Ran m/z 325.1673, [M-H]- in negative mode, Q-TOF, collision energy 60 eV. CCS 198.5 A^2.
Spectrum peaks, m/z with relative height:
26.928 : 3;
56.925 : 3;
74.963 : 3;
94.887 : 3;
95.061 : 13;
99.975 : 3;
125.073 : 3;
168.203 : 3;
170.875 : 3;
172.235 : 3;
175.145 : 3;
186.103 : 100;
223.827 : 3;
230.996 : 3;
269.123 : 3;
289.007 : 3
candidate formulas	C10H24ClFN8O (0.0 ppm), C18H22N4O2 (+0.9 ppm), C13H25F3N4S (-1.9 ppm), C15H26ClF3N2 (+2.8 ppm), C13H28FN2O4P (-7.7 ppm); 33 CHNOPSFCl formulas within 10 ppm
formula	C18H22N4O2
precursor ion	C18H21N4O2-
smiles	Cc1cc(C)n(-c2cccc(NC(=O)CC3CCCC(=O)N3)c2)n1
